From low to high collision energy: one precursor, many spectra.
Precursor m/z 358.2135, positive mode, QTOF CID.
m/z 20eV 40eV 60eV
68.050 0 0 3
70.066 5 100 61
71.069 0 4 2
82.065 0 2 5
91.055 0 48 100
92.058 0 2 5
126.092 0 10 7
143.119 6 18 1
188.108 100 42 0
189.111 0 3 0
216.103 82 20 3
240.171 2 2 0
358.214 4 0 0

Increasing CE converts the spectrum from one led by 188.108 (C12H14NO+) to one led by 91.055 (C7H7+).
1. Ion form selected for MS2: [M+H]+
2. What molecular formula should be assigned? C20H27N3O3
3. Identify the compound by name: 2-{1-[1-(2-phenylacetyl)pyrrolidine-2-carbonyl]piperidin-4-yl}acetamide
4. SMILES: O=C(N)CC1CCN(C(=O)C2CCCN2C(=O)Cc2ccccc2)CC1
